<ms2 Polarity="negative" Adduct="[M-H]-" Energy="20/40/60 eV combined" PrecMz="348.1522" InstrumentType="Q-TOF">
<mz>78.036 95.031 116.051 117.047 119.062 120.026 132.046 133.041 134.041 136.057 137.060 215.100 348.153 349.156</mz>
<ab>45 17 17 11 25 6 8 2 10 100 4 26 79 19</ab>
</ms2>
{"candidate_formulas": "C13H22ClF2N7 (+0.4 ppm), C21H20FN3O (+1.2 ppm), C14H17F2N9 (+5.7 ppm), C12H23F4N3O4 (-8.6 ppm); 50 CHNOPSFCl formulas within 10 ppm", "formula": "C21H20FN3O", "precursor_ion": "C21H19FN3O-", "fragments": "215.100 C13H12FN2-; 136.057 C8H7FN-; 134.041 C8H5FN-; 132.046 C8H6NO-; 119.062 C7H7N2-; 116.051 C8H6N-; 95.031 C6H4F-", "groups": "urea, benzene ring, pyridine, aryl fluoride", "smiles": "Cc1ccccc1NC(=O)N(C)C(c1ccc(F)cc1)c1cccnc1", "name": "3-[(4-fluorophenyl)(pyridin-3-yl)methyl]-3-methyl-1-(2-methylphenyl)urea"}
